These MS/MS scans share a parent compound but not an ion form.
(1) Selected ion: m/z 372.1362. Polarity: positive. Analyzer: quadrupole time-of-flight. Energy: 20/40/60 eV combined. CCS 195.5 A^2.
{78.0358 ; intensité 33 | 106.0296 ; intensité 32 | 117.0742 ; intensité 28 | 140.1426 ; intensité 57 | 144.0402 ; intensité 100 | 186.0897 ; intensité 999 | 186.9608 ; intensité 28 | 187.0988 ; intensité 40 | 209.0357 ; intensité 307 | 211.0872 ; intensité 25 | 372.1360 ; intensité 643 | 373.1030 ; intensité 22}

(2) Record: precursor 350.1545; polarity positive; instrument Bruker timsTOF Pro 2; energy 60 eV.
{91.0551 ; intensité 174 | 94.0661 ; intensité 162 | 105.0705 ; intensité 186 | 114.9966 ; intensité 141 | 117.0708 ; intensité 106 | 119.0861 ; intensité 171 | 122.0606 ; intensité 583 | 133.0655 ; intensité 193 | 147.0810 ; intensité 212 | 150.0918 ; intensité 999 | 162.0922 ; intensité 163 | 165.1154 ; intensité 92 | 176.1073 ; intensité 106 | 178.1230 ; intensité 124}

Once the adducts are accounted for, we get 349.1470 from 372.1362 as [M+Na]+; 349.1472 from 350.1545 as [M+H]+.
- Formula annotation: C17H23N3O3S
- Note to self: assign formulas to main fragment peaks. from the [M+Na]+ precursor, 209.0357 C7H10N2NaO2S+; 186.0897 C10H13NNaO+; 106.0296 C6H4NO+
- Top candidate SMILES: CC(C)(C)c1cccc(NS(=O)(=O)c2cnn(C3CCC3)c2)c1O
